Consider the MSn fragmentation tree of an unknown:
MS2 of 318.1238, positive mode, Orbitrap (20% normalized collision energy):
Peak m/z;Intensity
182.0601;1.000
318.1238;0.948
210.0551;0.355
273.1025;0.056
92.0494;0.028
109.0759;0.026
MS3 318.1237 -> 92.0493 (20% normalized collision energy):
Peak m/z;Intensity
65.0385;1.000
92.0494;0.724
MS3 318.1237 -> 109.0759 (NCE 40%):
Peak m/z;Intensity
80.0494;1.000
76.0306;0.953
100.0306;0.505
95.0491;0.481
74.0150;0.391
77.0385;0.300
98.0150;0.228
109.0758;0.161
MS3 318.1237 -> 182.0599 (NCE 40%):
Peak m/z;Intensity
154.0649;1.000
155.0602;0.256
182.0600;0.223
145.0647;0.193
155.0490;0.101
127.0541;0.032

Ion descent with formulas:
C19H16N3O2+ -(C13H10N2O2)-> C6H6N+
C19H16N3O2+ -(C13H7NO2)-> C6H9N2+
C19H16N3O2+ -(C7H8N2O)-> C12H8NO+
1. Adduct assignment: [M+H]+
2. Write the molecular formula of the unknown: C19H15N3O2
3. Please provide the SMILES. O=C(CN1C(=O)c2cccc3cccc1c23)NCc1cccnc1
